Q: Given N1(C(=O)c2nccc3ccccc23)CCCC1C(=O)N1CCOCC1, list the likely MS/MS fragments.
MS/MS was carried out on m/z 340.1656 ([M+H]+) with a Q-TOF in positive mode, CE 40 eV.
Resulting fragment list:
128.0501/100% C9H6N+
146.0604/5%
156.0448/25% C10H6NO+
225.1028/44% C14H13N2O+
Ion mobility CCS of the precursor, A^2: 179.4
